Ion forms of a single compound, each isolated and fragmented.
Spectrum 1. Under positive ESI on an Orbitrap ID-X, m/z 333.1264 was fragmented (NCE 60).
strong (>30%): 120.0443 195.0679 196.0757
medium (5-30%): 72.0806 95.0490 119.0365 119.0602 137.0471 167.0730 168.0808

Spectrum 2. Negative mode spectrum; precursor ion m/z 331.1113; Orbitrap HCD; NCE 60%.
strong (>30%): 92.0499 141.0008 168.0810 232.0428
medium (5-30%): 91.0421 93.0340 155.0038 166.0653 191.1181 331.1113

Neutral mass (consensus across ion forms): 332.1191 from 333.1264 as [M+H]+, 332.1186 from 331.1113 as [M-H]-
Identify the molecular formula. C17H20N2O3S
Base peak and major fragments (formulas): from the [M-H]- precursor, 232.0428 C12H10NO2S-, 191.1181 C11H15N2O-, 141.0008 C6H5O2S-, 92.0499 C6H6N-, 91.0421 C6H5N-
Q: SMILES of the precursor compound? CCC(C)NC(=O)c1ccccc1NS(=O)(=O)c1ccccc1
What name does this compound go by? N-(sec-butyl)-2-[(phenylsulfonyl)amino]benzamide
